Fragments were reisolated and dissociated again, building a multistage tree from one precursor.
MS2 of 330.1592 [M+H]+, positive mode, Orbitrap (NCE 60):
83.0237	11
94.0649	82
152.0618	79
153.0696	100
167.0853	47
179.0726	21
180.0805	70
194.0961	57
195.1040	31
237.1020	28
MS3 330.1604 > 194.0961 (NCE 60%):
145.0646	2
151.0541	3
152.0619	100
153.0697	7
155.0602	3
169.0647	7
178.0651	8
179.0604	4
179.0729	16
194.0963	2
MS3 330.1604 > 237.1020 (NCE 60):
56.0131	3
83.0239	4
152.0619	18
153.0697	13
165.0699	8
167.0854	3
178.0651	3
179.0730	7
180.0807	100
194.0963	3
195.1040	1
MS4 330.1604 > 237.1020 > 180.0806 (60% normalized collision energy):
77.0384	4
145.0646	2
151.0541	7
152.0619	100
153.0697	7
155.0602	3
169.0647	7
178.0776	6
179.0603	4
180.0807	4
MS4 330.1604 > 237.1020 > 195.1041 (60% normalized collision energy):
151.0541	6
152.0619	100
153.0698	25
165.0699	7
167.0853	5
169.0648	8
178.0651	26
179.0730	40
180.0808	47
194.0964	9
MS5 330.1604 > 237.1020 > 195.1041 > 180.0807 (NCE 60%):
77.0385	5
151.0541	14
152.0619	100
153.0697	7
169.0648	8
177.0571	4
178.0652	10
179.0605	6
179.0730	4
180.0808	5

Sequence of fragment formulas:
C21H20N3O+ -(C7H8N2O)-> C14H12N+
C21H20N3O+ -(C6H7N)-> C15H13N2O+ -(C2H3NO)-> C13H10N+
C21H20N3O+ -(C6H7N)-> C15H13N2O+ -(CNO)-> C14H13N+ -(CH3)-> C13H10N+
formula	C21H19N3O
smiles	CC(=NNC(=O)Nc1ccccc1)c1ccc(-c2ccccc2)cc1
